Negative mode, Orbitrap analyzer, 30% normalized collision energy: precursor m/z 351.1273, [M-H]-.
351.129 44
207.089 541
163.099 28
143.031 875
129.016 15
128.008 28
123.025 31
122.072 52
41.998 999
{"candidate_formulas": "C16H18F2N4O3 (-0.3 ppm), C10H19F2N8O2P (+2.6 ppm), C13H24F4O4S (+4.1 ppm); 41 CHNOPSFCl formulas within 5 ppm", "formula": "C16H18F2N4O3", "fragments": "207.089 C9H11N4O2-, 143.031 C7H5F2O-, 41.998 CNO-", "rdbe": "9", "groups": "amide; methoxy; benzene ring; aryl fluoride", "smiles": "COc1ccc(F)c(C(=O)NCC2CCC(c3n[nH]c(C)n3)O2)c1F", "name": "2,6-difluoro-3-methoxy-N-{[(2R,5S)-5-(3-methyl-1H-1,2,4-triazol-5-yl)oxolan-2-yl]methyl}benzamide"}
